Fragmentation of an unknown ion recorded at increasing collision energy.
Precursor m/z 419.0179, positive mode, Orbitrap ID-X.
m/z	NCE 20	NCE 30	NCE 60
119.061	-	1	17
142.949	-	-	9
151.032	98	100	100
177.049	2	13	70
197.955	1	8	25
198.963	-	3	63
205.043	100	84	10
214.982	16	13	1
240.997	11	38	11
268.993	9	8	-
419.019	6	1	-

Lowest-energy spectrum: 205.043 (C10H9N2OS+) on top. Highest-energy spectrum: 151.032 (C7H7N2S+) on top.
What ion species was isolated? [M+H]+
Top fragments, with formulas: 240.997 C9H10BrN2O+; 214.982 C7H8BrN2O+; 205.043 C10H9N2OS+; 197.955 C7H5BrNO+; 177.049 C9H9N2S+; 151.032 C7H7N2S+; 119.061 C7H7N2+
Determine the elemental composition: C17H15BrN4O2S
What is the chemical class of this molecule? Organoheterocyclic compounds / Benzimidazoles
Compound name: KH7
What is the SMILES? CC(Sc1nc2ccccc2[nH]1)C(=O)NN=Cc1cc(Br)ccc1O
